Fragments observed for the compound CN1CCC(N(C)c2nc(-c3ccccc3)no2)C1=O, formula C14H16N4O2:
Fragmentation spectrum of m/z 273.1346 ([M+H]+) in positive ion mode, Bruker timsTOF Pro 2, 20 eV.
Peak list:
#m/z|интенсивность|отнесение
70.065|2|C4H8N+
127.087|100|C6H11N2O+
145.040|17|C8H5N2O+
155.082|10|
230.129|4|C13H16N3O+
273.135|5|C14H17N4O2+
